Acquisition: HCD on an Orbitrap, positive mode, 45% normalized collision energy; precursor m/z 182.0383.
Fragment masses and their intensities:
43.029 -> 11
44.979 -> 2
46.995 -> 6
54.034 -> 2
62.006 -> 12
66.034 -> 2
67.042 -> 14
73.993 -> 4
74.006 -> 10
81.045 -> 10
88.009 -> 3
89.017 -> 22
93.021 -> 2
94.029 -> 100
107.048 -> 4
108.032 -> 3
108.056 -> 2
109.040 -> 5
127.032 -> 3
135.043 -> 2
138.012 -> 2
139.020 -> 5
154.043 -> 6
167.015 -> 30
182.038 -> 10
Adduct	[M+H]+
Neutral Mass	181.0310
Candidate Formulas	C7H7N3OS (+0.2 ppm), C6H9ClFNO2 (+2.4 ppm), C5H9FNO3P (+3.4 ppm)
Formula	C7H7N3OS
Precursor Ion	C7H8N3OS+
Fragments	167.015 C6H5N3OS+, 154.043 C6H8N3S+, 139.020 C5H5N3S+, 107.048 C5H5N3+, 46.995 CH3S+
Smiles	CSc1n[nH]c(-c2ccco2)n1
